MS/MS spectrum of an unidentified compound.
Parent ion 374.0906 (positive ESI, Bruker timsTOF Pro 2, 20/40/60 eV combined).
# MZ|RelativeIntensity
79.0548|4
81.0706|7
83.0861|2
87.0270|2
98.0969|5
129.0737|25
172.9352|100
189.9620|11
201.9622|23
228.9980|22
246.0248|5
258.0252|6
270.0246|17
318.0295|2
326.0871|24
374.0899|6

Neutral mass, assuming [M+H]+: 374.0906 - 1.0073 = 373.0833 Da.
Elemental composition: C15H24BrN3OS, +2.6 ppm, RDBE 5.
Assign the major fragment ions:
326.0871 C14H21BrN3O+, loss of methanethiol (CH4S)
270.0246 C10H13BrN3O+, loss of C5H12S
228.9980 C8H10BrN2O+, loss of C7H15NS
201.9622 C5H5BrN3O+, loss of C10H20S
189.9620 C4H5BrN3O+, loss of C11H20S
172.9352 C4H2BrN2O+, loss of C11H23NS
129.0737 C7H13S+, loss of C8H12BrN3O
Structural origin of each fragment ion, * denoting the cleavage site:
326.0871 *CC1(CCNC(=O)c2nn(C(C)(C)C)cc2Br)CC1
270.0246 *CCNC(=O)c1nn(C(C)(C)C)cc1Br
228.9980 *C(=O)c1nn(C(C)(C)C)cc1Br
201.9622 *CNC(=O)c1nn(*)cc1Br
Confirmed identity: 4-bromo-1-tert-butyl-N-(2-{1-[(methylsulfanyl)methyl]cyclopropyl}ethyl)-1H-pyrazole-3-carboxamide, C15H24BrN3OS, CSCC1(CCNC(=O)c2nn(C(C)(C)C)cc2Br)CC1
